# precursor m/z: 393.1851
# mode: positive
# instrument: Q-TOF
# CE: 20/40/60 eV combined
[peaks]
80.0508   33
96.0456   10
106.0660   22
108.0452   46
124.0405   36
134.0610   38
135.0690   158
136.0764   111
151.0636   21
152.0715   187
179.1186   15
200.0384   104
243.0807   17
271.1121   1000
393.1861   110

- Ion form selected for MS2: [M+H]+
- Possible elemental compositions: C13H25F5N6S (-0.9 ppm), C20H28N2O4S (+2.2 ppm), C19H33ClO4S (-2.5 ppm); 103 CHNOPSFCl formulas within 10 ppm
- Based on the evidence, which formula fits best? C20H28N2O4S
- Structural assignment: CCN(CC)S(=O)(=O)c1ccc(=O)n(CCCOc2cc(C)ccc2C)c1
